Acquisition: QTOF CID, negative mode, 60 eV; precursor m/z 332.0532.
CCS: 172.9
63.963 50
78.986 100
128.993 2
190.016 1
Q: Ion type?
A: [M-H]-
Q: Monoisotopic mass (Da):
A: 333.0602
Q: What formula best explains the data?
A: C14H17ClFNO3S
Q: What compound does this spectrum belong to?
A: 4-chloro-3-fluoro-N-[(1R,2R)-2-methanesulfonylcyclohexyl]benzamide
Q: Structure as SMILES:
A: CS(=O)(=O)C1CCCCC1NC(=O)c1ccc(Cl)c(F)c1
